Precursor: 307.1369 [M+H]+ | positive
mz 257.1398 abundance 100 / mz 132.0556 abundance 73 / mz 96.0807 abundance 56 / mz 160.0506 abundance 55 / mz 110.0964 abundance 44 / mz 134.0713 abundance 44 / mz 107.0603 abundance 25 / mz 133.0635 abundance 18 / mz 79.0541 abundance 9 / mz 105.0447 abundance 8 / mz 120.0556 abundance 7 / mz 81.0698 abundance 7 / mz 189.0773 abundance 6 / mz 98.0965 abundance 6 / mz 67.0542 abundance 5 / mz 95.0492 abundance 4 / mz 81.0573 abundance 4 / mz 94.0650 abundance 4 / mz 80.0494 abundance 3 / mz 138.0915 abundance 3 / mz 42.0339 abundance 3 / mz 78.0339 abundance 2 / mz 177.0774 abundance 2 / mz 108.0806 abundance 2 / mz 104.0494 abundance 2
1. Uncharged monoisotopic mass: 306.1292
2. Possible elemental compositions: C15H16F2N4O (+1.3 ppm), C14H23FO4S (-1.6 ppm), C9H18N6O6 (+2.7 ppm), C13H21F2N2O2P (-4.1 ppm); 15 CHNOPSFCl formulas within 5 ppm
3. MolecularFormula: C15H16F2N4O
4. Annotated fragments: 257.1398 C14H17N4O+, 132.0556 C7H6N3+, 96.0807 C6H10N+
5. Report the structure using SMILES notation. O=C(Cn1ncc2ncccc21)N1CCC2(CC1)CC2(F)F
6. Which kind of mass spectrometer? Orbitrap ID-X
7. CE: NCE 60
